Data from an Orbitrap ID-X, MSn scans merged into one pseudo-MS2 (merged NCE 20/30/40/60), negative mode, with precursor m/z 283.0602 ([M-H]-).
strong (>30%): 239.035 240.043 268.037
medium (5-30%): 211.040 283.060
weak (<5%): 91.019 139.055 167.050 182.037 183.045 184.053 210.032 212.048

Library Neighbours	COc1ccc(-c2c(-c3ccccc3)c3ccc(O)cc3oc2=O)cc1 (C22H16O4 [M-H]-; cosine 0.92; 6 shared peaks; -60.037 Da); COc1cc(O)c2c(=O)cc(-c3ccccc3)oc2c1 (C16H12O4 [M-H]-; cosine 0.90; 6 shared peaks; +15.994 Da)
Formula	C16H12O5
Fragments	268.037 C15H8O5-; 240.043 C14H8O4-; 239.035 C14H7O4-; 212.048 C13H8O3-; 211.040 C13H7O3-
Smiles	c1(O)c(C)cc2c(c1OC)C(=O)c1c(O)cccc1C2=O
Name	Obtusifolin
